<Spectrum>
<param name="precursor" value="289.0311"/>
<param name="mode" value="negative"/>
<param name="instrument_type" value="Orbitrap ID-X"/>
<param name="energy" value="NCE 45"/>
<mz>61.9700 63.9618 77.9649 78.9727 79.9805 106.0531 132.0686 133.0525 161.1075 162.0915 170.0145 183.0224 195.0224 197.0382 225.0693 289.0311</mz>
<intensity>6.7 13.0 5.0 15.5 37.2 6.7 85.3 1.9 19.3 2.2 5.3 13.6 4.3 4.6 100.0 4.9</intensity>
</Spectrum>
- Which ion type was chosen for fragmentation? [M-H]-
- Neutral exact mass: 290.0395
- Which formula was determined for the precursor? C10H13N2O4S2-
- Identify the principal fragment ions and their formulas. 225.0693 C10H13N2O2S-; 183.0224 C7H7N2O2S-; 79.9805 H2NO2S-; 78.9727 HNO2S-; 63.9618 O2S-
- What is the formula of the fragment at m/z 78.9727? HNO2S-
- Name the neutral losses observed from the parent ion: O2S (sulfur dioxide) to 225.0693
- Give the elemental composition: C10H14N2O4S2
- What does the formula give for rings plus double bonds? 5
- Molecule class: Benzenoids > Benzene and substituted derivatives > Sulfanilides
- Functional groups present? aniline nitrogen; sulfonamide; benzene ring
- SMILES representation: NS(=O)(=O)c1ccc(N2CCCCS2(=O)=O)cc1
- So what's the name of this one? sultiame
